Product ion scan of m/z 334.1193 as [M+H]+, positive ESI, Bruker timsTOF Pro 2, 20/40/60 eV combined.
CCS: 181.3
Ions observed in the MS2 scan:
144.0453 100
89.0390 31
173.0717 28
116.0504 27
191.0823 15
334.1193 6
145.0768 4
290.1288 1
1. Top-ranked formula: C19H15N3O3
2. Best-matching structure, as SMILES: Cc1cccc2nc(COC(=O)c3cc4ccccc4[nH]3)cc(=O)n12
